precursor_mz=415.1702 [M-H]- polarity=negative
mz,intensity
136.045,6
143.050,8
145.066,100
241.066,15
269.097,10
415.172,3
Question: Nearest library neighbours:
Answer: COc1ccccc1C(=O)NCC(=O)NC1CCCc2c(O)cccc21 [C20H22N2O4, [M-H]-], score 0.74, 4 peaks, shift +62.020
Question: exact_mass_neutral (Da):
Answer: 416.1770
Question: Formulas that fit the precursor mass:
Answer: C22H28N2O4S (+1.2 ppm), C14H24F4N6O4 (-4.9 ppm), C16H33ClN2O6S (+6.5 ppm), C16H28ClF3N4O3 (-6.6 ppm); 136 CHNOPSFCl formulas within 10 ppm
Question: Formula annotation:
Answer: C22H28N2O4S
Question: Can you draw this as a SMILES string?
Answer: CCN(CC)S(=O)(=O)c1cc(C(=O)NC2CCCc3c(O)cccc32)ccc1C
Question: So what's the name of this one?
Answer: 3-(diethylsulfamoyl)-N-(5-hydroxy-1,2,3,4-tetrahydronaphthalen-1-yl)-4-methylbenzamide
Question: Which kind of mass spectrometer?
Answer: Bruker timsTOF Pro 2
Question: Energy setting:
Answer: 40 eV
Question: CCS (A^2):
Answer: 194.5
